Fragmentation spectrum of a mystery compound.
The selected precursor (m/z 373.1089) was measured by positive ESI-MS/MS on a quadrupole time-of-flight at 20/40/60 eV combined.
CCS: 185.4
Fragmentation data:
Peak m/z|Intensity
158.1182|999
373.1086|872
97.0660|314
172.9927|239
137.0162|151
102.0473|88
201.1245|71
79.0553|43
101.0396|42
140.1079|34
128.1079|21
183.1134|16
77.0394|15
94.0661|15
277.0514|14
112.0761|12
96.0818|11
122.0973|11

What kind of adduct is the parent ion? [M+H]+
Chemical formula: C17H22Cl2N2O3
What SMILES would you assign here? c1cc(Cl)c(C(C)NC(=O)N2CCOC3(CCOCC3)C2)cc1Cl
So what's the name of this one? N-[(1R)-1-(2,5-dichlorophenyl)ethyl]-1,9-dioxa-4-azaspiro[5.5]undecane-4-carboxamide
